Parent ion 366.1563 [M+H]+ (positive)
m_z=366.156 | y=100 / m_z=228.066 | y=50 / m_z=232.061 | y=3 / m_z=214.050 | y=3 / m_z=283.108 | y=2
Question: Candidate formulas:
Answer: C19H19N5O3 (+0.6 ppm), C13H26F3NO5S (+1.8 ppm), C13H20N9O2P (+3.5 ppm); 35 CHNOPSFCl formulas within 5 ppm
Question: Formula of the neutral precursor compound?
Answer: C19H19N5O3
Question: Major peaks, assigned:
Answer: 228.066 C13H10NO3+
Question: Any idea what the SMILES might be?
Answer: COc1cc(=O)n(-c2ccccc2)cc1C(=O)N1CCC(n2nccn2)C1
Question: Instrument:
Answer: Orbitrap ID-X
Question: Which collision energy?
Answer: NCE 20%
